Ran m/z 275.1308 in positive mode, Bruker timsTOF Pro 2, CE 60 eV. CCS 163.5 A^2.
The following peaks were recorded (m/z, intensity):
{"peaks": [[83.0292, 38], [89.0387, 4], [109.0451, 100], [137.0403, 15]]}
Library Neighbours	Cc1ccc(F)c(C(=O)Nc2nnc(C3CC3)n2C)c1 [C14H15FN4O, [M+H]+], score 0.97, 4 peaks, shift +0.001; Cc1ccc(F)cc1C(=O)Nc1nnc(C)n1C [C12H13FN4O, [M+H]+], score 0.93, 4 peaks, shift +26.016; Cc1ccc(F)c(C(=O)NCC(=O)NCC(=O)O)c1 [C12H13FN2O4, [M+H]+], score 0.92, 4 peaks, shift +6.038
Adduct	[M+H]+
Formula	C14H15FN4O
Precursor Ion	C14H16FN4O+
Diagnostic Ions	109.0451 = fluorobenzyl
Smiles	Cc1ccc(C(=O)Nc2nnc3n2CCCC3)cc1F
Name	3-fluoro-4-methyl-N-{5H,6H,7H,8H-[1,2,4]triazolo[4,3-a]pyridin-3-yl}benzamide
